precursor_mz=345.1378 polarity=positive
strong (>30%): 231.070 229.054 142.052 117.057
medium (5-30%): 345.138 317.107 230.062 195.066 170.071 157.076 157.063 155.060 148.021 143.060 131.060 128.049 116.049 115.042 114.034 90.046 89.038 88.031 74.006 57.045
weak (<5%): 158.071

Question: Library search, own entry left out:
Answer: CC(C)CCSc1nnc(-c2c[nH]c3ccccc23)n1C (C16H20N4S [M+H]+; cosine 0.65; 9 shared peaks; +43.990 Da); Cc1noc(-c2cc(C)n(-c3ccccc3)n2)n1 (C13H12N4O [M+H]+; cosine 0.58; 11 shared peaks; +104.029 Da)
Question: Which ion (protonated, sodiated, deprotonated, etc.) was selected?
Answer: [M+H]+
Question: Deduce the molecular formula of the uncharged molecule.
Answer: C17H20N4O2S
Question: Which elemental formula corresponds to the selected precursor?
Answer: C17H21N4O2S+
Question: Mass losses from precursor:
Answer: C2H4 (ethylene) to 317.107
Question: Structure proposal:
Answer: CCOC(=O)C(CC)Sc1nnc(-c2c[nH]c3ccccc23)n1C
Question: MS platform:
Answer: Orbitrap ID-X, MSn scans merged into one pseudo-MS2
Question: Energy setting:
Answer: stepped or merged NCE 20/40/45/60
